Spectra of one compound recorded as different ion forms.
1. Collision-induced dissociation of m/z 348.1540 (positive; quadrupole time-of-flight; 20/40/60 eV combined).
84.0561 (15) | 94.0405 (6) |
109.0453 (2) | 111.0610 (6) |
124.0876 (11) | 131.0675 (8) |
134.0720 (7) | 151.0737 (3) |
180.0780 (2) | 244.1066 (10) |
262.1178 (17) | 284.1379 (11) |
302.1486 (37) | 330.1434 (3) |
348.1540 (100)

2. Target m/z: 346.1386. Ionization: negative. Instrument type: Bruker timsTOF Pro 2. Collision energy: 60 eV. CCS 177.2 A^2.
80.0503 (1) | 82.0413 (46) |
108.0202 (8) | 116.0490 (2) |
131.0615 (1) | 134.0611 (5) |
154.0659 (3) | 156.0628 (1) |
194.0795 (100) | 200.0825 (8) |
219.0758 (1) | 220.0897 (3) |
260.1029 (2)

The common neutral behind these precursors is 347.1467 from 348.1540 as [M+H]+; 347.1459 from 346.1386 as [M-H]-.
Top-ranked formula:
C15H20F3N3O3
Key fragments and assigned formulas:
from the [M+H]+ precursor, 302.1486 C14H19F3N3O+, 284.1379 C14H17F3N3+, 262.1178 C13H16N3O3+, 244.1066 C11H13F3N3+, 84.0561 C3H6N3+
Inferred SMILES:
CC(C)(C(=O)O)n1ccc(NC(=O)C2CCCC(C(F)(F)F)C2)n1
